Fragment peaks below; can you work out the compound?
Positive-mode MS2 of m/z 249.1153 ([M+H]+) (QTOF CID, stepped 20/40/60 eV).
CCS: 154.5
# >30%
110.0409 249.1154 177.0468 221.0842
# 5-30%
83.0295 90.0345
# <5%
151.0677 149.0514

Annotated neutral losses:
C2H4 (ethylene) to 221.0842
Anyone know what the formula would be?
C12H13FN4O
Ring/double-bond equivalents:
8
SMILES:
CCOc1cc(NCc2ncccc2F)ncn1
